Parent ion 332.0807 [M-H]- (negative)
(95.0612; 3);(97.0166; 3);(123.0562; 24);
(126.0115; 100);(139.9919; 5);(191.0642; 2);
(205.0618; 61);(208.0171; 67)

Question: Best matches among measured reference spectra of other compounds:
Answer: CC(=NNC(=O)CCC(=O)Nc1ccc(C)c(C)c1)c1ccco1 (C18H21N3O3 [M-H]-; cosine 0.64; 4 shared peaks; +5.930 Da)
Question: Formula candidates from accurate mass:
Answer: C16H16ClN3O3 (-0.1 ppm), C13H17ClFN3O4 (-3.6 ppm), C9H13ClFN9O2 (+4.5 ppm); 34 CHNOPSFCl formulas within 5 ppm
Question: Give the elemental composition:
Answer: C16H16ClN3O3
Question: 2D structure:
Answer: CC(=NNC(=O)CCC(=O)Nc1ccccc1Cl)c1ccco1
Question: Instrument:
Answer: Orbitrap ID-X
Question: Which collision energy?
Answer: NCE 20%
